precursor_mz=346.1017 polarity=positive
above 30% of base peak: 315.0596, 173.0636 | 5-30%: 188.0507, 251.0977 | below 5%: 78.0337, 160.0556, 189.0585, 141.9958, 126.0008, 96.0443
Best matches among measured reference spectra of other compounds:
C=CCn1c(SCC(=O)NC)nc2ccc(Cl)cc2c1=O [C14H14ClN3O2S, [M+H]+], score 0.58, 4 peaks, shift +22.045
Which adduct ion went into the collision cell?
[M+H]+
Monoisotopic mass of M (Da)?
345.0947
Assigned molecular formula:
C17H16FN3O2S
Which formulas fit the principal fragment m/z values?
315.0596 C16H12FN2O2S+; 160.0556 C10H7FN+; 78.0337 C5H4N+
Please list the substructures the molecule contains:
secondary amine, benzene ring, pyridine, aryl fluoride
Any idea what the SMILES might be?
CNCc1cc(-c2ccccc2F)n(S(=O)(=O)c2cccnc2)c1
Exam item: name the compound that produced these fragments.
Vonoprazan
Instrument:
Orbitrap ID-X
Energy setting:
20% (normalized)
